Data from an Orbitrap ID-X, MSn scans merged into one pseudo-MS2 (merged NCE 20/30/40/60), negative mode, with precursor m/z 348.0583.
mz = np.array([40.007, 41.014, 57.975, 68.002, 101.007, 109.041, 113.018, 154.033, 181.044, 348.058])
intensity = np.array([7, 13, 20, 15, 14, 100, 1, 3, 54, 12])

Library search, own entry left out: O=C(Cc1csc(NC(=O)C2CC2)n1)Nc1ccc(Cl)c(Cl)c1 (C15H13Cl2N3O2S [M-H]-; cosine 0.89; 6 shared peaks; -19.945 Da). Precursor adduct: [M-H]-. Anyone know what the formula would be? C16H16ClN3O2S. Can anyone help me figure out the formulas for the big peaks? 181.044 C8H9N2OS-. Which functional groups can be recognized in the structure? amide; benzene ring; thiazole; aryl chloride. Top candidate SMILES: Clc1ccc(CNC(=O)Cc2csc(NC(=O)C3CC3)n2)cc1.
